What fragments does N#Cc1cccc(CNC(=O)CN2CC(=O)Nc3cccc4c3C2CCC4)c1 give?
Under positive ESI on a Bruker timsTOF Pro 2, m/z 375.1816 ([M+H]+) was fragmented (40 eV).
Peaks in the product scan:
below 5%:
215.1184 [C13H15N2O+]	187.1235 [C12H15N2+]
5-30%:
202.0979 [C11H12N3O+]	186.0916 [C12H12NO+]	131.0752 [C9H9N+]	130.0654 [C9H8N+]
above 30% of base peak:
158.0967 [C11H12N+]	146.0967 [C10H12N+]	145.0762 [C9H9N2+]	116.0498 [C8H6N+]
CCS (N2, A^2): 194.7
